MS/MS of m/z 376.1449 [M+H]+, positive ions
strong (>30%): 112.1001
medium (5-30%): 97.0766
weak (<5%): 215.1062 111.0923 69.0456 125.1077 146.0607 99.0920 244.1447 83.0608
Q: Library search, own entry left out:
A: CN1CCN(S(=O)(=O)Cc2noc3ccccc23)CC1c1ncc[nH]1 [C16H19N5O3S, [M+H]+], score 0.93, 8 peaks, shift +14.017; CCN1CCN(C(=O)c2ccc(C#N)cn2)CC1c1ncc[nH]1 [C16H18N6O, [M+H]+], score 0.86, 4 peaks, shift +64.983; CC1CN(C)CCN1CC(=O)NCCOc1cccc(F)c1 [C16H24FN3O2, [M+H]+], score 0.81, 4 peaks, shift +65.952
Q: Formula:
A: C17H21N5O3S
Q: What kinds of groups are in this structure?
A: tertiary amine, sulfonamide, benzene ring, piperazine, imidazole
Q: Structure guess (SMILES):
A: CCN1CCN(S(=O)(=O)Cc2noc3ccccc23)CC1c1ncc[nH]1
Q: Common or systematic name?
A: 3-({[4-ethyl-3-(1H-imidazol-2-yl)piperazin-1-yl]sulfonyl}methyl)-1,2-benzoxazole
Q: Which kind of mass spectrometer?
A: Bruker timsTOF Pro 2
Q: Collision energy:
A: 40 eV
Q: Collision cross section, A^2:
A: 182.3
